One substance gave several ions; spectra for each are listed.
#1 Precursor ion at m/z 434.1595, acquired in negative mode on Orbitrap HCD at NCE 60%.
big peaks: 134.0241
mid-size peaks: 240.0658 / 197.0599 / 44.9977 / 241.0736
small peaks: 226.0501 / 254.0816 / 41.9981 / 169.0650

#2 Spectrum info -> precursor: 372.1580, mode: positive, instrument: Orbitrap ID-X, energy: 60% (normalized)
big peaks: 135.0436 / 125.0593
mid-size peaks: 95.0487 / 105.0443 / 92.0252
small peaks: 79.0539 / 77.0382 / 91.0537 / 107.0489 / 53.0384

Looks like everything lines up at 389.1613 from 434.1595 as [M+HCOO]-, 389.1613 from 372.1580 as [M+H-H2O]+ neutral.
Formula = C24H23NO4
Fragments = from the [M+HCOO]- precursor, 240.0658 C14H10NO3-; 226.0501 C13H8NO3-; 197.0599 C13H9O2-; 134.0241 C7H4NO2-
Smiles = CCC(Oc1cccc(NC(=O)c2cccc(OC)c2)c1)C(=O)c1ccccc1
